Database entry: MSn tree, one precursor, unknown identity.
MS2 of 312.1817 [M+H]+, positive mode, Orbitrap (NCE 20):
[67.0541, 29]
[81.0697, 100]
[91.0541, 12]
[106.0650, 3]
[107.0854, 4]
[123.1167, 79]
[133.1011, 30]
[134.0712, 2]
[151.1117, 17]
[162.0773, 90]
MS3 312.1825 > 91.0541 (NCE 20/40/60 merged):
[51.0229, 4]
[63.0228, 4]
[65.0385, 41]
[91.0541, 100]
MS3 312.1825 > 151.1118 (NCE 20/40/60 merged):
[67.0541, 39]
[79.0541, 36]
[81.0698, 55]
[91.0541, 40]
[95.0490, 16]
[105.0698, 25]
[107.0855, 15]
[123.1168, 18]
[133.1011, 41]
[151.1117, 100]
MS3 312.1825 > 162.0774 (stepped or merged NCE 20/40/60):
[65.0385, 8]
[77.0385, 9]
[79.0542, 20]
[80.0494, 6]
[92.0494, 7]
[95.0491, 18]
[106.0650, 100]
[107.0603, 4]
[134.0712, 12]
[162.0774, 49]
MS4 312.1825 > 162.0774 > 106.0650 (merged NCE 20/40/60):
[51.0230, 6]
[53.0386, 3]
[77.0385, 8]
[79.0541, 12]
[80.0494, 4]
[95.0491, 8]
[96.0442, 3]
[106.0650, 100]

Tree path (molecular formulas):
C17H22N5O+ -(C10H15N5O)-> C7H7+
C17H22N5O+ -(C7H7N5)-> C10H15O+
C17H22N5O+ -(C10H14O)-> C7H8N5+ -(N4)-> C7H8N+
- Provide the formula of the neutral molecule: C17H21N5O
- Candidate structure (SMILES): O=C(Nc1ccccc1-c1nn[nH]n1)C1CCC(C2CC2)CC1
